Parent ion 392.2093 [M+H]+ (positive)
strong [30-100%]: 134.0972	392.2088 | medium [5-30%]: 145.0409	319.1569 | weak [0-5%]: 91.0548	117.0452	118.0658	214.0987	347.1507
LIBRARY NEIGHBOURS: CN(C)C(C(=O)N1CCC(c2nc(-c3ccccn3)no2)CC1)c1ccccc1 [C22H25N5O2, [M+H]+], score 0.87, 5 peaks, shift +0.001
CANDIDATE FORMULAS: C16H31Cl2N7 (+0.6 ppm), C18H33NO6S (-2.1 ppm), C13H27FN9O2P (+2.8 ppm), C22H25N5O2 (+3.1 ppm); 65 CHNOPSFCl formulas within 10 ppm
FORMULA: C22H25N5O2
PRECURSOR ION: C22H26N5O2+
FRAGMENTS: 319.1569 C19H19N4O+; 145.0409 C8H5N2O+; 134.0972 C9H12N+; 117.0452 C7H5N2+
DIAGNOSTIC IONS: 91.0548 = benzyl/tropylium
SMILES: O=C(c1ccc2[nH]cnc2c1)N1CCN(C(=O)C(c2ccccc2)N(C)C)CC1
NAME: 1-[4-(1H-1,3-benzodiazole-5-carbonyl)piperazin-1-yl]-2-(dimethylamino)-2-phenylethan-1-one
INSTRUMENT: Bruker timsTOF Pro 2
COLLISION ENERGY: stepped 20/40/60 eV
CCS: 196.1
